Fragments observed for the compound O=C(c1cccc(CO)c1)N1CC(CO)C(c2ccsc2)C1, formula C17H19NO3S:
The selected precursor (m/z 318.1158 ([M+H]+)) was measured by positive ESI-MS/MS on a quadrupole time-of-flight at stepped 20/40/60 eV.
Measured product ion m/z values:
77.039	5	C6H5+
89.039	59	C7H5+
91.054	2	C7H7+
97.011	3	C5H5S+
105.034	3	C7H5O+
107.050	14	C7H7O+
135.045	100	C8H7O2+
137.045	2
166.069	3	C9H12NS+
318.116	63	C17H20NO3S+
Collision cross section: 176.9
